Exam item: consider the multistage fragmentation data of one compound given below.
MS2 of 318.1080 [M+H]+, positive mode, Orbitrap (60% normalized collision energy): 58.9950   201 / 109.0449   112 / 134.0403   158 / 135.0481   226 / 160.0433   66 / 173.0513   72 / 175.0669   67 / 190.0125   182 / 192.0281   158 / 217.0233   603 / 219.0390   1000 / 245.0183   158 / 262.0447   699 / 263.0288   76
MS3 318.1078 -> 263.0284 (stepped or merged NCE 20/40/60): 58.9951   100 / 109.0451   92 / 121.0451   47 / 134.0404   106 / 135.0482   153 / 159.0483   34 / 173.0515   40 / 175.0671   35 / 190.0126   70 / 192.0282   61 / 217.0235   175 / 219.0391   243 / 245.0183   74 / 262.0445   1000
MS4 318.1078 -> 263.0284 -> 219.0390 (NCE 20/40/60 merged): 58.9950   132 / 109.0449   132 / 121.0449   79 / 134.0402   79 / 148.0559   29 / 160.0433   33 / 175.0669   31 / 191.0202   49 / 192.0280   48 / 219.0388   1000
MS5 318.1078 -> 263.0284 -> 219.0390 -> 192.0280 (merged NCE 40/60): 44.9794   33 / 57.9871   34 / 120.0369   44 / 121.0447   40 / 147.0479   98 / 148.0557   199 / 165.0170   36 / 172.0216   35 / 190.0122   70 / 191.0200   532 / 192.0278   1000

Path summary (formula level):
C16H17FN3OS+ -(CH10FN)-> C15H7N2OS+
Formula	C16H16FN3OS
Smiles	CC(C)(C)NC(=O)c1csc2nc(-c3ccc(F)cc3)cn12
